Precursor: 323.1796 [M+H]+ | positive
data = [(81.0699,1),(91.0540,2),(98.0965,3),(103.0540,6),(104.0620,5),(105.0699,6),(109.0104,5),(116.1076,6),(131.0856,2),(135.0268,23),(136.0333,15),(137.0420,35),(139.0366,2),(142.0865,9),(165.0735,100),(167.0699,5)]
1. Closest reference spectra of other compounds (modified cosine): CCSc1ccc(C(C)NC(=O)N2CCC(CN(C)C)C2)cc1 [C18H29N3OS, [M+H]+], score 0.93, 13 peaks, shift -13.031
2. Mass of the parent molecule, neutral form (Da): 322.1715
3. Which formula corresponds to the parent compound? C17H26N2O2S
4. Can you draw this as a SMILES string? CCSc1ccc(C(C)NC(=O)N2CCC(CO)CC2)cc1
5. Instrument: Bruker timsTOF Pro 2
6. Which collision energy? 40 eV
7. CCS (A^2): 185.8
